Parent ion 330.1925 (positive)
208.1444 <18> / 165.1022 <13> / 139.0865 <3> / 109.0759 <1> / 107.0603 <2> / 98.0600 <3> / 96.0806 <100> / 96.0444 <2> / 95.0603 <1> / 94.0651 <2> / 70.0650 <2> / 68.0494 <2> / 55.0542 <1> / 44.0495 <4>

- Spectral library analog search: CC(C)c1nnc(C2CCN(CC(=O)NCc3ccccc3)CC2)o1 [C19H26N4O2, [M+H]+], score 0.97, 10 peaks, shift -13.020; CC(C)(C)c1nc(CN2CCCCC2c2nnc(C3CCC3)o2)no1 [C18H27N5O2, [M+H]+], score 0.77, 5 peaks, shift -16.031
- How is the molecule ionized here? [M+H]+
- What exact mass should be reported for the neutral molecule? 329.1852
- MolecularFormula: C17H23N5O2
- Lost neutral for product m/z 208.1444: C6H6N2O
- Output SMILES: CC(C)c1nnc(C2CCN(CC(=O)Nc3cccnc3)CC2)o1
- Which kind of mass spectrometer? Orbitrap ID-X
- CE: NCE 60
